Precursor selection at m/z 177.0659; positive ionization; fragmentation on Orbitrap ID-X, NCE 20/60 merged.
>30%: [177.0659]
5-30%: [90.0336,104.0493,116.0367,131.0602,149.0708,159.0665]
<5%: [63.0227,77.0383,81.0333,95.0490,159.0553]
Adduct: [M+H]+
Formula: C9H8N2O2
Smiles: c12cccc(C(=O)O)c1ncn2C
